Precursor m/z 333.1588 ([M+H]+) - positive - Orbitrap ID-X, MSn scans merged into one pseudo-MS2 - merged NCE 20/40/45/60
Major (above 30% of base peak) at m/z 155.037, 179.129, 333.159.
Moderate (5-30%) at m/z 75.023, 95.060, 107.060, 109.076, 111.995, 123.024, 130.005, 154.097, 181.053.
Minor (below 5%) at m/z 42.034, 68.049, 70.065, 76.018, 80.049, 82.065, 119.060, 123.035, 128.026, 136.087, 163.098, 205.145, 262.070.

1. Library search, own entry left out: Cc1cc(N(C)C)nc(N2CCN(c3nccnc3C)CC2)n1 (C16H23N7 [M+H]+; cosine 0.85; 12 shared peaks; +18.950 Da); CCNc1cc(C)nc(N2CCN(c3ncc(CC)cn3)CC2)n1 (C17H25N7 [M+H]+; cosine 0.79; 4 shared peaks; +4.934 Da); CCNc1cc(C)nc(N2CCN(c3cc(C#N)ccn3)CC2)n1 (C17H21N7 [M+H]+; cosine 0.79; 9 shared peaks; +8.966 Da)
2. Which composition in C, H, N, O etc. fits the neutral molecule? C16H21ClN6
3. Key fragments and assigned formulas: 179.129 C9H15N4+, 155.037 C7H8ClN2+, 107.060 C6H7N2+
4. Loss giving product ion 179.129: C7H7ClN2
5. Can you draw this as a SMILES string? Cc1cc(N(C)C)nc(N2CCN(c3ccc(Cl)cn3)CC2)n1
